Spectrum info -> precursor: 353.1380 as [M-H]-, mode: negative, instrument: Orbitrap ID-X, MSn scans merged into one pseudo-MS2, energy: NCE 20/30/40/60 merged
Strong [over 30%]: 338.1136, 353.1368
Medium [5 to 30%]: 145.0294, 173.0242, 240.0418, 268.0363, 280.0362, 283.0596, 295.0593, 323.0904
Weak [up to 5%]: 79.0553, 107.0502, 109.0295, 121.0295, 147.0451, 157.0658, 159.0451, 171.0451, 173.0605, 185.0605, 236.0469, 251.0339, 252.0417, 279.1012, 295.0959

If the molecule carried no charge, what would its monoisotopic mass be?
354.1467
Deduce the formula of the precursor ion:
C21H21O5-
Which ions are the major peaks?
338.1136 C20H18O5-; 323.0904 C19H15O5-; 268.0363 C15H8O5-; 173.0242 C10H5O3-; 145.0294 C9H5O2-
Which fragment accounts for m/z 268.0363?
C15H8O5-
What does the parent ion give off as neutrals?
CH3 (a methyl radical) to 338.1136
Neutral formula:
C21H22O5
Compute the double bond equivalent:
11
Compound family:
Phenylpropanoids and polyketides / 2-arylbenzofuran flavonoids
Biosynthetic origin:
Shikimates and Phenylpropanoids > Isoflavonoids > 2-arylbenzofurans
Contained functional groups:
phenol, methoxy, benzene ring, furan, prenyl
Connectivity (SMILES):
COc1cc2oc(-c3ccc(O)cc3O)cc2c(OC)c1CC=C(C)C
Record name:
Gancaonin I
Where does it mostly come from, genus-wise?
Glycyrrhiza
